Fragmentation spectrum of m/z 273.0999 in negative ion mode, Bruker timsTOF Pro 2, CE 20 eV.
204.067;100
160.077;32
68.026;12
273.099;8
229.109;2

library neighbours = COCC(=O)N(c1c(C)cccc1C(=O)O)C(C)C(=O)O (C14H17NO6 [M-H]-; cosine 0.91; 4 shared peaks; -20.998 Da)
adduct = [M-H]-
formula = C13H14N4O3
rdbe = 9
groups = carboxylic acid, amide, benzene ring
smiles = O=C(CCn1ccnn1)NCc1cccc(C(=O)O)c1
